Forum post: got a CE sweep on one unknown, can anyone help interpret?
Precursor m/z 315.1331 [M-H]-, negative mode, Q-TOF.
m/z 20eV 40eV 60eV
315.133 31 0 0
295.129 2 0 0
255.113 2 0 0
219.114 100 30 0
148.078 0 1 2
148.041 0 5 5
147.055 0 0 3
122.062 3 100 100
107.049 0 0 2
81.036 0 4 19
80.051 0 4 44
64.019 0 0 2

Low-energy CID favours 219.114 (C12H15N2O2-), whereas high-energy CID favours 122.062 (C7H8NO-).
Fragments: 219.114 C12H15N2O2-; 122.062 C7H8NO-; 80.051 C5H6N-
Formula: C15H19F3N2O2
Smiles: Cc1cc(C)c(C(=O)N(CCC(F)(F)F)CC2CC2)c(=O)[nH]1
Name: N-(cyclopropylmethyl)-4,6-dimethyl-2-oxo-N-(3,3,3-trifluoropropyl)-1,2-dihydropyridine-3-carboxamide
